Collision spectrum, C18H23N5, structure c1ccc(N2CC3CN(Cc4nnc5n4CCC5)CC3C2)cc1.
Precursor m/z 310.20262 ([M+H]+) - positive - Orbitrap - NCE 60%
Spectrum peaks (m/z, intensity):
| m/z | rel. int. | ion |
|---|---|---|
| 58.06496 | 999 | C3H8N+ |
| 96.08056 | 30 | C6H10N+ |
| 120.08058 | 276 | C8H10N+ |
| 158.09631 | 54 | C11H12N+ |
